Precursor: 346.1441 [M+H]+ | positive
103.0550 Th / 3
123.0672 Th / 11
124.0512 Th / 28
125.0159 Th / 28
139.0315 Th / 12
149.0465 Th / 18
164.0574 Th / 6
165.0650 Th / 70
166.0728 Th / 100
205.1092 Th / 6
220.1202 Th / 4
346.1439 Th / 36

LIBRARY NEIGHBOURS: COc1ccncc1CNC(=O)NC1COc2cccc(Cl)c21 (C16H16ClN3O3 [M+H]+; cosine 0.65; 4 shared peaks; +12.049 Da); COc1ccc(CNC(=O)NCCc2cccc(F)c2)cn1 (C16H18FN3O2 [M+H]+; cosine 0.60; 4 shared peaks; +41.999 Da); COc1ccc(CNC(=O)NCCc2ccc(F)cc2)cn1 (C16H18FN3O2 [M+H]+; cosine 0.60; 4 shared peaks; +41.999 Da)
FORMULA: C17H20ClN5O
PRECURSOR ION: C17H21ClN5O+
SMILES: Cn1ncc2c(=O)[nH]c(NCC(C)(C)Cc3cccc(Cl)c3)nc21
INSTRUMENT: Bruker timsTOF Pro 2
COLLISION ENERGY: 40 eV
CCS: 180.3
